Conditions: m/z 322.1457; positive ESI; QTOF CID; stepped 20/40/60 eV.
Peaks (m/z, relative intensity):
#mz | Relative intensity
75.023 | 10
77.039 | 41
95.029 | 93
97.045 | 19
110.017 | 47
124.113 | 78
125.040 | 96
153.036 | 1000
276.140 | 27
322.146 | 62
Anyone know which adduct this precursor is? [M+H]+. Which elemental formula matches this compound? C17H20FNO4. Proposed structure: COc1ccc(C(=O)N2C(C(=O)O)CC3CCCCC32)cc1F. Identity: 1-(3-fluoro-4-methoxybenzoyl)-octahydro-1H-indole-2-carboxylic acid.
